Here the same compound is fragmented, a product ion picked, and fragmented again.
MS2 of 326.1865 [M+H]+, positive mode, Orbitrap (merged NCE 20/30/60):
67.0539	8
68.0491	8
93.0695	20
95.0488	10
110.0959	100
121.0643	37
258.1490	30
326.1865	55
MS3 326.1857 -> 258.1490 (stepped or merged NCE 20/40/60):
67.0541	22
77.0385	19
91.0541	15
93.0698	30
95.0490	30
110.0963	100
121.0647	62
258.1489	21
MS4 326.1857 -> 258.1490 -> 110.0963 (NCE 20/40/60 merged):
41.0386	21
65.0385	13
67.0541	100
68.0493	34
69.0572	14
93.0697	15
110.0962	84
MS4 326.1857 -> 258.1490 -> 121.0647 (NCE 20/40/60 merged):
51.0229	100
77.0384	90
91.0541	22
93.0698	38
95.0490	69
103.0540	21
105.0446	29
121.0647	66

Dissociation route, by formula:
C19H24N3O2+ -(C3H4N2)-> C16H20NO2+ -(C9H8O2)-> C7H12N+
C19H24N3O2+ -(C3H4N2)-> C16H20NO2+ -(C8H11NO)-> C8H9O+
Formula: C19H23N3O2
Smiles: CC(Oc1ccccc1)C(=O)N1C2CCC1CC(n1cccn1)C2
